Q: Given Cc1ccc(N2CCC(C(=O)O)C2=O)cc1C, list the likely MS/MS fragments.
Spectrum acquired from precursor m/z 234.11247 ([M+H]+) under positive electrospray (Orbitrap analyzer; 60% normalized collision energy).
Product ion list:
above 30% of base peak at m/z 41.03841 69.03314 105.06962 123.08021 130.06499 131.07280 132.08061 144.08067 145.08850 146.05991 160.11204.
5-30% at m/z 134.09627.
